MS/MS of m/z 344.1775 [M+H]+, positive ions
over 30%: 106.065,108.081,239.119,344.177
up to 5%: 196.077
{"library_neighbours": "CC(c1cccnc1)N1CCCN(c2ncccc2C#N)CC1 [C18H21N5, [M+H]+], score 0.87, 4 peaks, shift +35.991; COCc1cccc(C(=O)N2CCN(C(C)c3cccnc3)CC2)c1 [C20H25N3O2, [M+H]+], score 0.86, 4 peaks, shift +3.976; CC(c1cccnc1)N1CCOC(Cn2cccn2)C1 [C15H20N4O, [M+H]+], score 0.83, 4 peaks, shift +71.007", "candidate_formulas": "C13H28Cl2FN5 (-1.0 ppm), C13H30ClN3O3S (+1.7 ppm), C19H22FN3O2 (+1.8 ppm); 44 CHNOPSFCl formulas within 10 ppm", "formula": "C19H22FN3O2", "fragments": "239.119 C12H16FN2O2+, 196.077 C10H11FNO2+, 108.081 C7H10N+, 106.065 C7H8N+", "name": "2-(2-fluorophenoxy)-1-{4-[1-(pyridin-3-yl)ethyl]piperazin-1-yl}ethan-1-one", "smiles": "CC(c1cccnc1)N1CCN(C(=O)COc2ccccc2F)CC1", "instrument": "Bruker timsTOF Pro 2", "collision_energy": "20 eV", "ccs": "174.1"}
